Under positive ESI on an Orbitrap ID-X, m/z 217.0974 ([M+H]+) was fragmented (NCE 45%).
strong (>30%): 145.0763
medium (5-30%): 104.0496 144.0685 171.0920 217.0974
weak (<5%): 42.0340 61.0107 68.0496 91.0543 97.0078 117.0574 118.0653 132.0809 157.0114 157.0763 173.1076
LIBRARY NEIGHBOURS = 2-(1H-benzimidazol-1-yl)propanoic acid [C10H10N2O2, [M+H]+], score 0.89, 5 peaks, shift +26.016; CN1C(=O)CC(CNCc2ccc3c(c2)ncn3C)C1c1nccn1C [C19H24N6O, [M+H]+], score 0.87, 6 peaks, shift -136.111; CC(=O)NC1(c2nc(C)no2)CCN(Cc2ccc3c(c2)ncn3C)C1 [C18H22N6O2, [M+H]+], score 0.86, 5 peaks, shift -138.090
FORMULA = C12H12N2O2
FRAGMENTS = 171.0920 C11H11N2+, 145.0763 C9H9N2+, 144.0685 C9H8N2+
NEUTRAL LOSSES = CH2O2 (formic acid (or H2O + CO)) to 171.0920
SMILES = CC(C(=O)O)n1ccnc1-c1ccccc1
